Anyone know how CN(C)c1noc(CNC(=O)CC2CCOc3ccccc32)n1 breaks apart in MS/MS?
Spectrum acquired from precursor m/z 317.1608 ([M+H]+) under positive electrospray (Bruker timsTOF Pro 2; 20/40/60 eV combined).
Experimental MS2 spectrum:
mz_array = [71.0611, 77.0393, 79.0549, 86.0719, 91.0548, 103.0547, 105.0703, 114.0667, 126.0667, 131.0496, 133.0651, 143.0933, 204.1024, 232.0975, 317.1617]
intensity_array = [104, 70, 73, 26, 20, 79, 577, 118, 625, 202, 1000, 633, 25, 26, 41]
ion = ["", "C6H5+", "C6H7+", "C3H8N3+", "C7H7+", "C8H7+", "C8H9+", "C4H8N3O+", "C5H8N3O+", "C9H7O+", "C9H9O+", "C5H11N4O+", "C12H14NO2+", "", "C16H21N4O3+"]
CCS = 165.6
